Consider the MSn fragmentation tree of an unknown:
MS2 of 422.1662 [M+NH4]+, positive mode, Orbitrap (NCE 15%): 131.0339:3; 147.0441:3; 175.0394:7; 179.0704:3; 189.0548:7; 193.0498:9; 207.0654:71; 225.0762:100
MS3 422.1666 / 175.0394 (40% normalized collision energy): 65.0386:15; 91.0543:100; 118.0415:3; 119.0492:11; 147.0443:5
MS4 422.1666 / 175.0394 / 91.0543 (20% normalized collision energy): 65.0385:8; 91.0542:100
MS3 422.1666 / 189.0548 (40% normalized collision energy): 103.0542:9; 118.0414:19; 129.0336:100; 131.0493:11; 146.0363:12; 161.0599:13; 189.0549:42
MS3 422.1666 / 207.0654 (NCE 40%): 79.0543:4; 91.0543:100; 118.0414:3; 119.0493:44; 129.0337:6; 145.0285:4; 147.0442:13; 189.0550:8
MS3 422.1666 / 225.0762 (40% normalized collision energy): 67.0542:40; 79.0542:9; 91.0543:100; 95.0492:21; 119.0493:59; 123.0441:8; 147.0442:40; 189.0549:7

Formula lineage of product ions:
C17H28NO11+, minus C7H21NO8 gives C10H7O3+, minus C3O3 gives C7H7+
C17H28NO11+, minus C6H19NO8 gives C11H9O3+
C17H28NO11+, minus C6H17NO7 gives C11H11O4+
C17H28NO11+, minus C6H15NO6 gives C11H13O5+
1. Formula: C17H24O11
2. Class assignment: Lipids and lipid-like molecules > Prenol lipids > Terpene glycosides
3. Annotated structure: COC(=O)C1=COC(OC2OC(CO)C(O)C(O)C2O)C2C1C=CC2(O)CO
4. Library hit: Gardenoside
